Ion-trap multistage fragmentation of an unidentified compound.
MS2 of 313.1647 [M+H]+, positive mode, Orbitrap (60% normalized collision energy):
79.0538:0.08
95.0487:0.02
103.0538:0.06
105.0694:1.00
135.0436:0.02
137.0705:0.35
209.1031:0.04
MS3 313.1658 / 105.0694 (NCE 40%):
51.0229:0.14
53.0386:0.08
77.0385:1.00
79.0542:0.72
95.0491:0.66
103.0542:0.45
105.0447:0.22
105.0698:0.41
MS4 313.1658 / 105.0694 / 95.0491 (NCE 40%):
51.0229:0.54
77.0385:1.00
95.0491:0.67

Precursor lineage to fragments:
C17H21N4O2+, minus C9H12N4O2 gives C8H9+
Q: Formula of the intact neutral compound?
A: C17H20N4O2
Q: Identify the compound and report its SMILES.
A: C(=O)(NC(C)c1ccccc1)c1cc(N2CCOCC2)ncn1
